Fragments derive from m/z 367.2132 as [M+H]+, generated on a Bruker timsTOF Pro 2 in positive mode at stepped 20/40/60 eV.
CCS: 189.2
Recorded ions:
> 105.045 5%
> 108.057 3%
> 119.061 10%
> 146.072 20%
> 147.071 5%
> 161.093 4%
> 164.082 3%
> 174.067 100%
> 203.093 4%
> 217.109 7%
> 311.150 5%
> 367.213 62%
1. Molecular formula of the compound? C21H26N4O2
2. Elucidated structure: c1cc(C(C)(C)C)ccc1OCCNC(=O)c1cnc2cc(C)nn2c1C
